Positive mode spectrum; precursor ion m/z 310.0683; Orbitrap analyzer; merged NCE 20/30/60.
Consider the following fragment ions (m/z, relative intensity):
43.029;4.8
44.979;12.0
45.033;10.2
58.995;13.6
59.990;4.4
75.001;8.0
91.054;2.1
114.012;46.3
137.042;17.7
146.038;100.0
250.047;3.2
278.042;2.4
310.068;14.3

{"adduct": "[M+H]+", "formula": "C13H15N3O2S2", "smiles": "COCc1nnc(NC(=O)CSc2ccc(C)cc2)s1"}
